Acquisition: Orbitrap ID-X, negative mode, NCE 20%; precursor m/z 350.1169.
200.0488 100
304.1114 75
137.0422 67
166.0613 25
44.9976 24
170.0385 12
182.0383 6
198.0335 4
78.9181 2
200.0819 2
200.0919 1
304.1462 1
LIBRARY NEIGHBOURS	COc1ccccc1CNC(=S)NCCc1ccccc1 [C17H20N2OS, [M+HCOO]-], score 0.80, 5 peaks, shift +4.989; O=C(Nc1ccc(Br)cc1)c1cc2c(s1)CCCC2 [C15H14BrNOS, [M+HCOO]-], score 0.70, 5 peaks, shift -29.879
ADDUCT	[M+HCOO]-
NEUTRAL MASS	305.1198
CANDIDATE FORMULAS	C8H22ClFN5O2P (+1.1 ppm), C17H20ClNO2 (+1.4 ppm), C15H19N3O2S (-3.6 ppm); 19 CHNOPSFCl formulas within 5 ppm
FORMULA	C15H19N3O2S
FRAGMENTS	304.1114 C15H18N3O2S-; 200.0488 C7H10N3O2S-; 170.0385 C6H8N3OS-; 166.0613 C7H8N3O2-; 137.0422 C8H9S-
SMILES	CNC(=O)Cn1c(CO)cnc1SCc1ccccc1C
